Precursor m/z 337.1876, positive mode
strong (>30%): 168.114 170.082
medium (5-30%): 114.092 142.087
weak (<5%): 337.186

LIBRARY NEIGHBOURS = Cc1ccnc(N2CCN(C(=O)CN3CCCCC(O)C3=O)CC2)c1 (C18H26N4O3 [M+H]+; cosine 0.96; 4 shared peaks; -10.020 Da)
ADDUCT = [M+H]+
FORMULA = C16H24N4O4
FRAGMENTS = 170.082 C8H12NO3+; 168.114 C8H14N3O+; 142.087 C7H12NO2+; 114.092 C6H12NO+
GROUPS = amide; lactam; alcohol; piperidine
SMILES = Cc1nc(C2CCCN(C(=O)CN3CCCCC(O)C3=O)C2)no1
INSTRUMENT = Bruker timsTOF Pro 2
COLLISION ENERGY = 20 eV
CCS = 176.5
